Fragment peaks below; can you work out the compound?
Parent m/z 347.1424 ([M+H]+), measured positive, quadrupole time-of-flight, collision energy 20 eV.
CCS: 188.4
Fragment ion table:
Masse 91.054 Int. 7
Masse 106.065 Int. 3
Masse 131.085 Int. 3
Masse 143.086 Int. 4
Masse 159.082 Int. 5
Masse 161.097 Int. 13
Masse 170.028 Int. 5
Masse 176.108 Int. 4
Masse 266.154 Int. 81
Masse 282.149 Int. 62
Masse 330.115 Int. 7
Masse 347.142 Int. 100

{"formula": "C18H22N2O3S", "smiles": "O=S(N)(=O)c1ccc(CNC(=O)c2ccccc2CC(C)C)cc1"}
